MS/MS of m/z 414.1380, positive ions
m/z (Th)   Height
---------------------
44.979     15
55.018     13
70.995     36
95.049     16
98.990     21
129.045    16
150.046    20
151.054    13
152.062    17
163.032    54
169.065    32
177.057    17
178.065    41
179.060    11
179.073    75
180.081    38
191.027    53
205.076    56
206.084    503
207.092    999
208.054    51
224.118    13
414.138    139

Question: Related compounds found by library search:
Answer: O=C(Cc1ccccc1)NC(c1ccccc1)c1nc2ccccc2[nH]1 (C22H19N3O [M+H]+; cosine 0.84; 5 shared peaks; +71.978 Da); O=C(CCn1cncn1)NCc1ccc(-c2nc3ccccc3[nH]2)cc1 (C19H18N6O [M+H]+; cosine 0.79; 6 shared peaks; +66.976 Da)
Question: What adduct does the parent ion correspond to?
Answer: [M+H]+
Question: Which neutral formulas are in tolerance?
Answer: C23H19N5OS (-0.7 ppm), C17H22Cl2FN7 (+2.3 ppm), C14H19N7O8 (+2.9 ppm); 86 CHNOPSFCl formulas within 5 ppm
Question: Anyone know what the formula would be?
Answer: C23H19N5OS
Question: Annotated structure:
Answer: O=C(Cc1csc(-n2cccc2)n1)NC(c1ccccc1)c1nc2ccccc2[nH]1
Question: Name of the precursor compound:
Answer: N-[1H-benzimidazol-2-yl(phenyl)methyl]-2-[2-(1H-pyrrol-1-yl)-1,3-thiazol-4-yl]acetamide
Question: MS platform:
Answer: Orbitrap ID-X, MSn scans merged into one pseudo-MS2
Question: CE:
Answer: NCE 20/30/40/60 merged
